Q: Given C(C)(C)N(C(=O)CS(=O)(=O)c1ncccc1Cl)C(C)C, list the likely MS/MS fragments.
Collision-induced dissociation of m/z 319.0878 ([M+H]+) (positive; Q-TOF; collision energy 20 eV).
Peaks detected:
**above 30% of base peak** 217.968 [C7H5ClNO3S+]
**5-30%** 277.041 [C10H14ClN2O3S+] 319.088 [C13H20ClN2O3S+] 102.128 [C6H16N+]
Ion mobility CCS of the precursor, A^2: 183.7
